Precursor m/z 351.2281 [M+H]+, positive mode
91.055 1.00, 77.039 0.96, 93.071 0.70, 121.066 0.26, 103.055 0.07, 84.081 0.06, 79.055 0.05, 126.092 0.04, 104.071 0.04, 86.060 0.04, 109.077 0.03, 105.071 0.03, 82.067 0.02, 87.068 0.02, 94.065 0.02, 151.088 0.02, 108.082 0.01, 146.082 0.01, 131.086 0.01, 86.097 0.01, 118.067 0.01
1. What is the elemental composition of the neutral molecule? C19H30N2O4
2. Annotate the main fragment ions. 126.092 C7H12NO+, 121.066 C8H9O+, 103.055 C8H7+, 93.071 C7H9+, 91.055 C7H7+, 84.081 C5H10N+, 79.055 C6H7+, 77.039 C6H5+
3. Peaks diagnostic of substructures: 91.055 = benzyl/tropylium; 77.039 = phenyl
4. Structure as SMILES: CN(C)C(=O)COCC1CN(Cc2ccc(CO)cc2)CC(C)(C)O1
5. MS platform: Bruker timsTOF Pro 2
6. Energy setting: 60 eV
7. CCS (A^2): 188.8
